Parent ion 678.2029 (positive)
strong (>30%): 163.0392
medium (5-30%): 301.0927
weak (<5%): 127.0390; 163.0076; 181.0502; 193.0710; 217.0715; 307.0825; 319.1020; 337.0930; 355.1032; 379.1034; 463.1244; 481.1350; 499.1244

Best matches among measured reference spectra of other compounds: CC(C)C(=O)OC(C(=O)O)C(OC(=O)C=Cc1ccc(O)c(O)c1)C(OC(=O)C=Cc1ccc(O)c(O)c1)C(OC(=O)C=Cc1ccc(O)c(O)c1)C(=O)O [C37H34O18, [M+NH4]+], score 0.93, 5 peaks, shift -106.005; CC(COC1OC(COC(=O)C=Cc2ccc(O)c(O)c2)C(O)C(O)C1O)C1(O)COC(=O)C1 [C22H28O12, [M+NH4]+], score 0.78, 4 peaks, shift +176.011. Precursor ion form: [M+NH4]+. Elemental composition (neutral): C31H32O16. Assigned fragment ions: 355.1032 C16H19O9+; 301.0927 C13H17O8+; 163.0392 C9H7O3+. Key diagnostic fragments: 163.0392 = caffeoyl acylium. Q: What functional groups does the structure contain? carboxylic acid, ester, phenol, alcohol, benzene ring. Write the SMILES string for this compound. CC(O)(CC(=O)O)CC(=O)OC1C(OC(=O)C=Cc2ccc(O)c(O)c2)CC(O)(C(=O)O)CC1OC(=O)C=Cc1ccc(O)c(O)c1. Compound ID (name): 4-O-(4-Carboxy-3-hydroxy-3-methylbutanoyl)-3,5-di-O-caffeoylquinic acid. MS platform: Orbitrap ID-X. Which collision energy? NCE 20%.
